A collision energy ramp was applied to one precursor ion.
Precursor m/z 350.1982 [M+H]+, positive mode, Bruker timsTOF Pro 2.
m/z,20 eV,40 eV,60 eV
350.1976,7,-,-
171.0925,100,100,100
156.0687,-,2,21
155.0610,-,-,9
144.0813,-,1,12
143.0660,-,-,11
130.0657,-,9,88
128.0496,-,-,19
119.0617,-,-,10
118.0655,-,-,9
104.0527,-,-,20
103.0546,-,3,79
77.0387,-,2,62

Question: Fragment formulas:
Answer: 171.0925 C11H11N2+; 156.0687 C10H8N2+; 130.0657 C9H8N+; 128.0496 C9H6N+; 77.0387 C6H5+
Question: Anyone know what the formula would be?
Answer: C20H23N5O
Question: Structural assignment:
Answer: Cc1nn(-c2ccccc2)cc1CNc1cccnc1N1CCOCC1
